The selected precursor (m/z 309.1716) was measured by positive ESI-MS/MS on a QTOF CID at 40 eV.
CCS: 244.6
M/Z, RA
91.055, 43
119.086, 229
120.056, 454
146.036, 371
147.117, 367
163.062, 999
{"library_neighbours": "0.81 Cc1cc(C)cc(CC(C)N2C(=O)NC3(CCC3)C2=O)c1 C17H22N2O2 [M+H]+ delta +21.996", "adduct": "[M+H]+", "neutral_mass": "308.1637", "formula": "C18H20N4O", "fragments": "163.062 C7H7N4O+, 147.117 C11H15+, 146.036 C7H4N3O+, 120.056 C6H6N3+, 119.086 C9H11+, 91.055 C7H7+", "diagnostic_ions": "91.055 = benzyl/tropylium", "smiles": "CCc1ccc(C(C)(C)NC(=O)c2cn3cccnc3n2)cc1"}
